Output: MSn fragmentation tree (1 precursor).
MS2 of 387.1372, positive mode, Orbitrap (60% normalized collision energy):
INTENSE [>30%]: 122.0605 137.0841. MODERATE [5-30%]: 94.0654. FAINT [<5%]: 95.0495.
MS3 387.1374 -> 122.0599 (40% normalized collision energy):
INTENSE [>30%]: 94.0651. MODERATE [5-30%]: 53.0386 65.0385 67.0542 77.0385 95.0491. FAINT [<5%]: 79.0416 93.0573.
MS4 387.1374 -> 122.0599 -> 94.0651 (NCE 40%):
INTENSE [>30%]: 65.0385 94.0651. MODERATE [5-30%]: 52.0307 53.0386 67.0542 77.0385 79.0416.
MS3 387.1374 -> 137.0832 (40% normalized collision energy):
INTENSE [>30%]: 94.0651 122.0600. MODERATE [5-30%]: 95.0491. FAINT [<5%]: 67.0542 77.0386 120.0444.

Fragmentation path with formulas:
C20H23N2O4S+ -(C13H15NO3S)-> C7H8NO+ -(CO)-> C6H8N+
C20H23N2O4S+ -(C12H12NO3S)-> C8H11NO+
- Ion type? [M+H]+
- Write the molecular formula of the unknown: C20H22N2O4S
- Canonical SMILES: COc1ccccc1N(C)S(=O)(=O)c1ccc2c(c1)N(C(=O)C1CC1)CC2
